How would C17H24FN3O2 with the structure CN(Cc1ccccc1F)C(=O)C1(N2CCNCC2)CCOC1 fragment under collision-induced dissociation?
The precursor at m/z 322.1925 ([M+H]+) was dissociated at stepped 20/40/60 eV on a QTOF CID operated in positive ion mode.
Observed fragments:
intense (> 30 %) | 155.1184 [C8H15N2O+]
moderate (5–30 %) | 84.0685 [C4H8N2+],99.0923 [C5H11N2+],127.0873 [C6H11N2O+]
faint (≤ 5 %) | 322.1934 [C17H25FN3O2+]
